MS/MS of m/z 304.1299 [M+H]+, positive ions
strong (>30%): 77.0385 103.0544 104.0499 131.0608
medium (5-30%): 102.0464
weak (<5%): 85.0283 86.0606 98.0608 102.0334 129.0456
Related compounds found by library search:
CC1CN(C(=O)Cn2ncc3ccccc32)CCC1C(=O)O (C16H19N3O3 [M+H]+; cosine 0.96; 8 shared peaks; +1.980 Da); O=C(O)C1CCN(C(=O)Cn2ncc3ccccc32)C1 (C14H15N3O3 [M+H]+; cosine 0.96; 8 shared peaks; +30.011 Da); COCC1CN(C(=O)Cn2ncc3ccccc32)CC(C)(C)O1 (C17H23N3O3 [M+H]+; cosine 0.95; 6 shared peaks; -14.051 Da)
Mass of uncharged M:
303.1219
Candidate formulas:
C15H17N3O4 (+2.4 ppm), C7H22ClN7O2S (-5.9 ppm), C14H20F2NO2P (+8.7 ppm); 36 CHNOPSFCl formulas within 10 ppm
Formula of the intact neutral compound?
C15H17N3O4
Main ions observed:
131.0608 C8H7N2+, 85.0283 C4H5O2+, 77.0385 C6H5+
Identify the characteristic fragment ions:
77.0385 = phenyl
Name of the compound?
2-{4-[2-(1H-indazol-1-yl)acetyl]morpholin-2-yl}acetic acid
In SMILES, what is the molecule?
c12ccccc1cnn2CC(=O)N1CCOC(CC(=O)O)C1
Which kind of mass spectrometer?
Bruker timsTOF Pro 2
Energy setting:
60 eV
Collision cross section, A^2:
167.0
